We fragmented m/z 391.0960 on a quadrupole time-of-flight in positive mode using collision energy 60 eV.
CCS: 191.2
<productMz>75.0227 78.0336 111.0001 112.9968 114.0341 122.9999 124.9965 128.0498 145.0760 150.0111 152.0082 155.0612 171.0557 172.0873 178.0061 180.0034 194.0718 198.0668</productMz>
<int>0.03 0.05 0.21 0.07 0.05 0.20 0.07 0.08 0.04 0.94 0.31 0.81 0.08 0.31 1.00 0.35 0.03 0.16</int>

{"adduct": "[M+H]+", "neutral_mass": "390.0884", "precursor_ion": "C21H16ClN4O2+", "fragments": "178.0061 C9H5ClNO+, 155.0612 C10H7N2+, 150.0111 C8H5ClN+", "formula": "C21H15ClN4O2", "rdbe": "16", "smiles": "Cc1onc(-c2ccccc2Cl)c1C(=O)Nc1ccc(-c2ccccn2)cn1"}
